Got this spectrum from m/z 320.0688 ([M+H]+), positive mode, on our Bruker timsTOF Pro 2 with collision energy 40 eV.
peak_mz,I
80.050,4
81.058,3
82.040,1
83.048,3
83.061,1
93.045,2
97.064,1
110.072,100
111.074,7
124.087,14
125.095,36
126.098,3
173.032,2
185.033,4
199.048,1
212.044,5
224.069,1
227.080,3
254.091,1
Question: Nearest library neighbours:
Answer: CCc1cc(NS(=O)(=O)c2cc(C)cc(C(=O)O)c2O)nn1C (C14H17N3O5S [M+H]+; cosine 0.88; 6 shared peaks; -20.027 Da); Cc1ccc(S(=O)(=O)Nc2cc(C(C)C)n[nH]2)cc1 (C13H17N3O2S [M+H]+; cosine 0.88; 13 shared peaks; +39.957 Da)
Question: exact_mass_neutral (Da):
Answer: 319.0602
Question: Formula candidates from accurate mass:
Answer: C12H12F3N3O2S (+4.0 ppm), C10H23ClNO2PS2 (+5.9 ppm), C15H9N7S (-7.8 ppm); 74 CHNOPSFCl formulas within 10 ppm
Question: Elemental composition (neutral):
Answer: C12H12F3N3O2S
Question: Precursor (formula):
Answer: C12H13F3N3O2S+
Question: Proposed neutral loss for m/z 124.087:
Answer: C6H3F3O2S
Question: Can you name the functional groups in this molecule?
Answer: sulfonamide, benzene ring, pyrazole, aryl fluoride
Question: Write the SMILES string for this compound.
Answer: CC(C)c1cc(NS(=O)(=O)c2cc(F)c(F)c(F)c2)[nH]n1
